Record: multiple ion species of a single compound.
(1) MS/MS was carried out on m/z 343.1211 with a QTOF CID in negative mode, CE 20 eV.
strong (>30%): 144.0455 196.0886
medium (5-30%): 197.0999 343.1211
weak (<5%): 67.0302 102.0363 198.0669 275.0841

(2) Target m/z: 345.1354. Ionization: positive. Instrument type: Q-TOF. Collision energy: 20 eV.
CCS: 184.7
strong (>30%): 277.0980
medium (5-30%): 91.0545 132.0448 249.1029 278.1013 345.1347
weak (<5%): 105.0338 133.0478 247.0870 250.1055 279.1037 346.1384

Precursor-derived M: 344.1284 from 343.1211 as [M-H]-; 344.1281 from 345.1354 as [M+H]+.
formula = C20H16N4O2
fragments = from the [M+H]+ precursor, 277.0980 C17H13N2O2+, 249.1029 C16H13N2O+, 247.0870 C16H11N2O+, 132.0448 C8H6NO+, 91.0545 C7H7+
smiles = O=C(Nc1ccccc1Cn1cccn1)c1cc(-c2ccccc2)on1
